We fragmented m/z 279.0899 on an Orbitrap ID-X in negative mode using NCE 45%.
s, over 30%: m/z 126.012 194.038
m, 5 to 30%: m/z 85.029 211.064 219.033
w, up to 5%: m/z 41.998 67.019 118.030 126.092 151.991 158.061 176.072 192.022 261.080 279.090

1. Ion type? [M-H]-
2. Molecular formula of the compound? C14H17ClN2O2
3. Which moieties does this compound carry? amide, benzene ring, aryl chloride
4. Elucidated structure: CC(C)NC(=O)c1ccc(Cl)cc1NC(=O)C1CC1
